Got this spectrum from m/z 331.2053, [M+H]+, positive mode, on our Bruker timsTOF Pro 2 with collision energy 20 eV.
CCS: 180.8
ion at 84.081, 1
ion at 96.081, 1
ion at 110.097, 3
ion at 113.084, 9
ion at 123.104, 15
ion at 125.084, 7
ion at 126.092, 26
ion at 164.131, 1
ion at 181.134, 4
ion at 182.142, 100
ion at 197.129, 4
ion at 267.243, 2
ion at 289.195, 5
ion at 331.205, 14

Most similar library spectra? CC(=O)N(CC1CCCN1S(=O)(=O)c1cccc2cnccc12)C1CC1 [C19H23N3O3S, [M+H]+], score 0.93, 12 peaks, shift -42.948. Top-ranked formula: C16H30N2O3S. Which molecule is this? N-cyclopropyl-N-{[1-(3,3-dimethylbutanesulfonyl)pyrrolidin-2-yl]methyl}acetamide. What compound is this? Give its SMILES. CC(=O)N(CC1CCCN1S(=O)(=O)CCC(C)(C)C)C1CC1.
